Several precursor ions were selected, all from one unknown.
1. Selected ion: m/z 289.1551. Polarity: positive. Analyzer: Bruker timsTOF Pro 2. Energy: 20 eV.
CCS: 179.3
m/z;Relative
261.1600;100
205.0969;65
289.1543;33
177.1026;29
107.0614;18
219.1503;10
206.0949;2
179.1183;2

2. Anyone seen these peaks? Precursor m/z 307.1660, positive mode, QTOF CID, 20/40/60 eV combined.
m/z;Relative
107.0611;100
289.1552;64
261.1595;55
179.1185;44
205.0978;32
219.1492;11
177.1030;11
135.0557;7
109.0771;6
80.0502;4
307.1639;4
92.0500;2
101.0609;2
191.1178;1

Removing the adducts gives 306.1584 from 289.1551 as [M+H-H2O]+, 306.1587 from 307.1660 as [M+H]+.
Formula: C16H22N2O4
Fragments: from the [M+H-H2O]+ precursor, 261.1600 C15H21N2O2+; 219.1503 C13H19N2O+; 205.0969 C11H13N2O2+; 177.1026 C10H13N2O+; 107.0614 C6H7N2+
Smiles: CC(C)C(=O)Nc1ccc(NC(=O)CC(C)(C)C(=O)O)cc1
